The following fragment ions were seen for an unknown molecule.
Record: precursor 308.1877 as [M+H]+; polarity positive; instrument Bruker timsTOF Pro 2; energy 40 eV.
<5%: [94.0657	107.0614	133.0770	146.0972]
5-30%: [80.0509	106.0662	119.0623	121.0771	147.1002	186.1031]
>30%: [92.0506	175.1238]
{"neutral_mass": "307.1797", "precursor_ion": "C18H22N5+", "fragments": "186.1031 C11H12N3+; 175.1238 C11H15N2+; 121.0771 C7H9N2+; 119.0623 C7H7N2+; 107.0614 C6H7N2+; 106.0662 C7H8N+; 92.0506 C6H6N+; 80.0509 C5H6N+", "formula": "C18H21N5", "rdbe": "11", "groups": "tertiary amine, aniline nitrogen, nitrile, pyridine, piperidine", "smiles": "CN(c1ccc(C#N)cn1)C1CCN(Cc2ccncc2)CC1"}
